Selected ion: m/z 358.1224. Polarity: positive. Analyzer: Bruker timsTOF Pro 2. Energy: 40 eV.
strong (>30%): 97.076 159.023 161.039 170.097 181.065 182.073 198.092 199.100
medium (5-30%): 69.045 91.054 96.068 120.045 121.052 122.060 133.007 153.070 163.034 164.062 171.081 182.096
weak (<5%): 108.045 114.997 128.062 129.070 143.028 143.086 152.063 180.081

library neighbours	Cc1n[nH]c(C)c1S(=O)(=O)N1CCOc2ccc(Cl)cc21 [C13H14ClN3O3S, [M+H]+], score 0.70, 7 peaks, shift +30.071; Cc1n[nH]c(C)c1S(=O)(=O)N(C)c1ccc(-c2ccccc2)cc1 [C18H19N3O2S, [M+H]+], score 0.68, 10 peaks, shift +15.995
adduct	[M+H]+
formula	C18H19N3O3S
fragments	199.100 C13H13NO+, 170.097 C12H12N+, 161.039 C13H5+
smiles	CCn1cc(S(=O)(=O)Nc2cc(Cc3ccccc3)ccc2O)cn1
